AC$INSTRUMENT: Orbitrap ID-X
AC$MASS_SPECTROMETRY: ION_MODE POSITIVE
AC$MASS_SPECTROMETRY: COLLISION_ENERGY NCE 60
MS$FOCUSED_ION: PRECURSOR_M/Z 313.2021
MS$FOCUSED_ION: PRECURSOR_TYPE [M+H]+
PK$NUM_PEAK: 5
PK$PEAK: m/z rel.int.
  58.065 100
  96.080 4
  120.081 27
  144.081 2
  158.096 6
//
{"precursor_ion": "C18H25N4O+", "formula": "C18H24N4O", "rdbe": "9", "smiles": "C12CN(Cc3nc(C(C)C)no3)CC1CN(c1ccccc1)C2"}
